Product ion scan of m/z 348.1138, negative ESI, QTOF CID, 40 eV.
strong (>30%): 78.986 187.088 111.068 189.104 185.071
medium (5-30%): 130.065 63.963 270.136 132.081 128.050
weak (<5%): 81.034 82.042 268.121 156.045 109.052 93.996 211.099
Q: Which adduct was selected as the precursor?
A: [M-H]-
Q: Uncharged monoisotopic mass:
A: 349.1209
Q: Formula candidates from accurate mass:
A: C15H19N5O3S (+0.6 ppm), C15H17ClFN7 (-2.1 ppm), C12H20FN5O4S (-2.7 ppm); 76 CHNOPSFCl formulas within 10 ppm
Q: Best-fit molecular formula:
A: C15H19N5O3S
Q: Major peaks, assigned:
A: 270.136 C14H16N5O-; 189.104 C11H13N2O-; 187.088 C11H11N2O-; 132.081 C9H10N-; 130.065 C9H8N-; 111.068 C4H7N4-; 78.986 CH3O2S-; 63.963 O2S-
Q: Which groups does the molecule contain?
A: amide, sulfonamide, benzene ring
Q: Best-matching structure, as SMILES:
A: CN(Cc1nnc[nH]1)C(=O)C1Cc2ccccc2CN1S(C)(=O)=O
